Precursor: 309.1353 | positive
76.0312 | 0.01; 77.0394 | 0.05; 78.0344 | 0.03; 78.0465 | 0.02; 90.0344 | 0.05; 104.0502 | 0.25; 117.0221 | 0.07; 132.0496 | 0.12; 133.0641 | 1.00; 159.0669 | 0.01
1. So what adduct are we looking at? [M+H]+
2. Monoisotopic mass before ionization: 308.1273
3. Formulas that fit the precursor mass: C17H16N4O2 (+2.3 ppm), C12H22FN2O4P (-6.8 ppm), C10H13FN10O (+7.3 ppm), C14H22F2O3S (+7.3 ppm), C11H21ClN4O4 (+9.4 ppm); 36 CHNOPSFCl formulas within 10 ppm
4. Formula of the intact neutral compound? C17H16N4O2
5. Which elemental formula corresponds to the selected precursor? C17H17N4O2+
6. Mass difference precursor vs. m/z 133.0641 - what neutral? C8H8N4O
7. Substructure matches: amide; benzene ring
8. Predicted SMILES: c1(C(=O)N2CCOc3cc(C)ccc32)ccc2c(c1)nnn2C
9. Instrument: Bruker timsTOF Pro 2
10. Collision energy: 60 eV
11. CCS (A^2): 174.7
